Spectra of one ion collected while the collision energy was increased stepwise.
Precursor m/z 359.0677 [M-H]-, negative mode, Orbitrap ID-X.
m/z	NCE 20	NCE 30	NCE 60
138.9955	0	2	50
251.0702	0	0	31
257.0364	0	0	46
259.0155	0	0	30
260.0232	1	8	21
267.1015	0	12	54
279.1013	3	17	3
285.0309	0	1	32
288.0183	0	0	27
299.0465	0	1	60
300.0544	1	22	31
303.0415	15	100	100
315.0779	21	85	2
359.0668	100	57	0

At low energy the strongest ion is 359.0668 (C19H16ClO5-), but at high energy 303.0415 (C16H12ClO4-) outgrows it.
Formula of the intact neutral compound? C19H17ClO5. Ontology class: Phenylpropanoids and polyketides / Depsides and depsidones. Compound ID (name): 2-Chlorounguinol. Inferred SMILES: CC=C(C)c1cc(O)c(C)c2c1Oc1cc(O)c(Cl)c(C)c1C(=O)O2.
